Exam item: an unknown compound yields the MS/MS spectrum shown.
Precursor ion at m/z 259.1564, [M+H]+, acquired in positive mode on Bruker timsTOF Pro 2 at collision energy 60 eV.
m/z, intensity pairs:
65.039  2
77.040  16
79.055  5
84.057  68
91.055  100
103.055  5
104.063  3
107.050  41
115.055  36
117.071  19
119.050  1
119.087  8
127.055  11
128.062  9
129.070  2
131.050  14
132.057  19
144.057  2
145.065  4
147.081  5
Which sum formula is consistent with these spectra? C14H18N4O
Putative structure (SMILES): Cn1nncc1CNCC1CCOc2ccccc21
